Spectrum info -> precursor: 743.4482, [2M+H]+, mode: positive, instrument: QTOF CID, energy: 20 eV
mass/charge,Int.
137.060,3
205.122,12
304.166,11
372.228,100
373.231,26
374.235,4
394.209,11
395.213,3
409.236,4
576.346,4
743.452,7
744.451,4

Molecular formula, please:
C21H29N3O3
Annotated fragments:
372.228 C21H30N3O3+; 304.166 C16H22N3O3+; 205.122 C13H17O2+
What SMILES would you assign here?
COc1cc(CNC(=O)NC2CCCCC2C#N)ccc1OC1CCCC1
What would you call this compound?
1-(2-cyanocyclohexyl)-3-{[4-(cyclopentyloxy)-3-methoxyphenyl]methyl}urea
